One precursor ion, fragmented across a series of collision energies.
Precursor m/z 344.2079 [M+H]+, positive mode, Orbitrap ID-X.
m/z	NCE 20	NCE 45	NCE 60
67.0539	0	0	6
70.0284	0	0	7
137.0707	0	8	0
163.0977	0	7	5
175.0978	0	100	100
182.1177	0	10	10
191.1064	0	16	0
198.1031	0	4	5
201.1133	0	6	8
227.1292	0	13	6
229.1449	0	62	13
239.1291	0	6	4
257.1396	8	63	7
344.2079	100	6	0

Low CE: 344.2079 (C18H26N5O2+) most intense. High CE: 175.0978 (C9H11N4+) most intense.
Fragments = 257.1396 C14H17N4O+, 229.1449 C13H17N4+, 227.1292 C13H15N4+, 175.0978 C9H11N4+
Formula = C18H25N5O2
Smiles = CCc1c[nH]c2ncnc(N3CCC(C(=O)N4CCOCC4)CC3)c12
